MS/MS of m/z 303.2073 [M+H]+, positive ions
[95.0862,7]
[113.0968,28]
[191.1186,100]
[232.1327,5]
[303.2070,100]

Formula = C18H26N2O2
Fragments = 191.1186 C11H15N2O+, 113.0968 C7H13O+, 95.0862 C7H11+
Smiles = CC(Nc1cccc(C(=O)N2CCCC2)c1)C1CCOCC1
Instrument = Bruker timsTOF Pro 2
Collision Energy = 20 eV
Ccs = 175.1
